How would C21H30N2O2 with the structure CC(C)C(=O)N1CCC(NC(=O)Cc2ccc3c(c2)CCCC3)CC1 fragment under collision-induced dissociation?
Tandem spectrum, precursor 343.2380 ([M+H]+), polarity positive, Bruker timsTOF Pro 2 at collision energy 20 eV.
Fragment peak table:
(343.2384, 100)|(273.1965, 46)|(171.1497, 49)|(154.1230, 9)|(145.1016, 6)
(84.0811, 7)
